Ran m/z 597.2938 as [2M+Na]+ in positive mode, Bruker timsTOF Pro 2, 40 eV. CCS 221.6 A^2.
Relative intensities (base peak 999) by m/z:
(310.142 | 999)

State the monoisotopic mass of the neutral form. 287.1521
Which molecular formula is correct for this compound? C17H21NO3
MS2 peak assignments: 310.142 C17H21NNaO3+
